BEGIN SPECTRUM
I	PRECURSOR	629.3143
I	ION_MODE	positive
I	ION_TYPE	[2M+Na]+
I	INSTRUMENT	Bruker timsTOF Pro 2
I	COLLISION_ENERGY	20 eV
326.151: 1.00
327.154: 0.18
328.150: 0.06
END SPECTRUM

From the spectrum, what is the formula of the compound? C13H25N3O3S. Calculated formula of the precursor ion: C26H50N6NaO6S2+. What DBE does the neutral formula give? 3.
